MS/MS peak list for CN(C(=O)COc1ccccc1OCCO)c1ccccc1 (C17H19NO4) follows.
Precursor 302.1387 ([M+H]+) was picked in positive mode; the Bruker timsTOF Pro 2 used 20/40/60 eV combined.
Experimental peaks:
strong (>30%): 91.054 92.062 108.081 120.081 137.060 148.076 302.139
medium (5-30%): 77.039 106.066 107.073 109.029 110.036 167.071 258.113
Ion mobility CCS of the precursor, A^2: 167.8
